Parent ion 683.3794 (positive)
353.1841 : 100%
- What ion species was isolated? [2M+Na]+
- Write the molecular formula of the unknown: C19H26N2O3
- MS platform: Bruker timsTOF Pro 2
- Collision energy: 20 eV
- CCS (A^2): 267.4
